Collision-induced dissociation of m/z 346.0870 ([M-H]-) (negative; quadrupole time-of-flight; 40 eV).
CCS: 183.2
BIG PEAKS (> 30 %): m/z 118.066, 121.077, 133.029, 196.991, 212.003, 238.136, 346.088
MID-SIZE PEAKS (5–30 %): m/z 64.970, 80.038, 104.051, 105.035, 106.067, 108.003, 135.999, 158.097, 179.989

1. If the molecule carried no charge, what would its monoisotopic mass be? 347.0940
2. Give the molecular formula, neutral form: C16H17N3O4S
3. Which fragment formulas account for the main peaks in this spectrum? 212.003 C8H6NO4S-; 196.991 C8H5O4S-; 133.029 C8H5O2-; 121.077 C7H9N2-; 118.066 C8H8N-; 105.035 C7H5O-; 104.051 C7H6N-; 80.038 C4H4N2-
4. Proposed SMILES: O=C1OCc2ccc(S(=O)(=O)NCC3CCc4nccn4C3)cc21
